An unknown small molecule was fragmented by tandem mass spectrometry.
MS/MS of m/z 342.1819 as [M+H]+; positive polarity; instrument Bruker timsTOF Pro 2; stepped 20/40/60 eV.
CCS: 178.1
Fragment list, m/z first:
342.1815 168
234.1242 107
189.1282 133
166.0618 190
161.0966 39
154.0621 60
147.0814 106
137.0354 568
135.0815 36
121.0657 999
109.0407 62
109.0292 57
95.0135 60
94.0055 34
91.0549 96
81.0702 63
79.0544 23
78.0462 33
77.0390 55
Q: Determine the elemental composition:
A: C19H23N3O3
Q: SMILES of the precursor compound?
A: COc1ccc(C2CCCCCN2C(=O)c2ccc(=O)n(C)n2)cc1
